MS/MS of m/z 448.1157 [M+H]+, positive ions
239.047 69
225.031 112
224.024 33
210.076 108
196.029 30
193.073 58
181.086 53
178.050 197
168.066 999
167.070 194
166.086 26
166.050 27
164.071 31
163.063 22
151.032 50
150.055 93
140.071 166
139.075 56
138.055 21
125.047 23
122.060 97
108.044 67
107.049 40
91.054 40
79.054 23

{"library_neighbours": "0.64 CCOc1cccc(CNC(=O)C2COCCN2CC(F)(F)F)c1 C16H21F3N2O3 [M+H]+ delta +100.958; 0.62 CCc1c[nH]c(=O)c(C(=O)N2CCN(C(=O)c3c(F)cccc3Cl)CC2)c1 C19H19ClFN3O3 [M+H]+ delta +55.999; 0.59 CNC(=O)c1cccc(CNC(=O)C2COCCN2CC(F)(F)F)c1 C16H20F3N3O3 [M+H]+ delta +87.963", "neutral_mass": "447.1085", "formula": "C22H22ClNO7", "rdbe": "12", "smiles": "COc1cc(NC(=O)COc2cc3oc(=O)c(C)c(C)c3cc2Cl)cc(OC)c1OC", "name": "2-[(6-chloro-3,4-dimethyl-2-oxo-2H-chromen-7-yl)oxy]-N-(3,4,5-trimethoxyphenyl)acetamide", "instrument": "Orbitrap ID-X", "collision_energy": "60% (normalized)"}
